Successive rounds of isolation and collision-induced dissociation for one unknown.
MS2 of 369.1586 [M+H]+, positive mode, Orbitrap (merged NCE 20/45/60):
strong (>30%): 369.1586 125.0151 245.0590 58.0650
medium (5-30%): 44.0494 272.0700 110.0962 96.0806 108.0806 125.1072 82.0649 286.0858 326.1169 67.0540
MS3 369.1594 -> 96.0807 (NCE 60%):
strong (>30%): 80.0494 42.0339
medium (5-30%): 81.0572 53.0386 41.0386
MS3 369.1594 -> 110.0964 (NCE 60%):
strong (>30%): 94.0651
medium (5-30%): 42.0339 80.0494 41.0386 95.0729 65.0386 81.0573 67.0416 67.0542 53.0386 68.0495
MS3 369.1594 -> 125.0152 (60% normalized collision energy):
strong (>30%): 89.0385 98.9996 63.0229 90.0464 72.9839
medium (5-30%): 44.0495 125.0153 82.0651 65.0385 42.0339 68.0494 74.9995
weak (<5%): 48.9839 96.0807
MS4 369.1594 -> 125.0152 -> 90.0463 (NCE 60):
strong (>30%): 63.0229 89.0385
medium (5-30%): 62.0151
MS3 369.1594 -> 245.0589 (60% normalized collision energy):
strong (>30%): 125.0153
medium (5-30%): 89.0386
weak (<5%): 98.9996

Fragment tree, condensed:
C19H22ClN6+ -(C13H12ClN5)-> C6H10N+
C19H22ClN6+ -(C12H10ClN5)-> C7H12N+
C19H22ClN6+ -(C12H16N6)-> C7H6Cl+ -(Cl)-> C7H6+
C19H22ClN6+ -(C7H12N2)-> C12H10ClN4+
{"formula": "C19H21ClN6", "smiles": "CN1CC2CN(c3ncnc4c3cnn4Cc3cccc(Cl)c3)CC2C1"}
